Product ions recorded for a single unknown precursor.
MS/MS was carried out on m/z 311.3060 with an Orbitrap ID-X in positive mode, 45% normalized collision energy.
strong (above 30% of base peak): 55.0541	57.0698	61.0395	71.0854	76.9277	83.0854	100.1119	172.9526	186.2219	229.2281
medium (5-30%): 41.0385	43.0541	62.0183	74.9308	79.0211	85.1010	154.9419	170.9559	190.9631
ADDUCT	[M+H]+
FORMULA	C19H38N2O
SMILES	CCCCCCCCCCCCNC(=O)NC1CCCCC1
NAME	1-cyclohexyl-3-dodecylurea
